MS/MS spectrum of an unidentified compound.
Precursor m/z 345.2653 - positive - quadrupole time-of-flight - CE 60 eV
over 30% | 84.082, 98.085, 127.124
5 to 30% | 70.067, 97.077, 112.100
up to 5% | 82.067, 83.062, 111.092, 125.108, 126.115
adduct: [M+H]+
formula: C20H32N4O
smiles: Cc1ccc(NC2CCN(C(=O)C(C)N3CCN(C)CC3)CC2)cc1
